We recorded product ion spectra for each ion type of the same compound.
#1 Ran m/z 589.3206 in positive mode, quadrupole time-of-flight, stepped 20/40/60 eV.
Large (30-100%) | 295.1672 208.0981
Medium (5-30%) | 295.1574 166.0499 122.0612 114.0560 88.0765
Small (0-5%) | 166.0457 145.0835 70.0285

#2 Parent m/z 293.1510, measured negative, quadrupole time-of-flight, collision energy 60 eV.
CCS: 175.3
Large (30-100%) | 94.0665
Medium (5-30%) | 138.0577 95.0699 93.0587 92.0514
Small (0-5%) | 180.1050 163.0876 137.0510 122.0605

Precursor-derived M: 294.1567 from 589.3206 as [2M+H]+; 294.1583 from 293.1510 as [M-H]-.
FORMULA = C15H22N2O4
FRAGMENTS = from the [M-H]- precursor, 180.1050 C10H14NO2-; 138.0577 C7H8NO2-; 94.0665 C6H8N-; 93.0587 C6H7N-; 92.0514 C6H6N-
NAME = propan-2-yl 2,4-dimethyl-5-(morpholine-4-carbonyl)-1H-pyrrole-3-carboxylate
SMILES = Cc1[nH]c(C(=O)N2CCOCC2)c(C)c1C(=O)OC(C)C
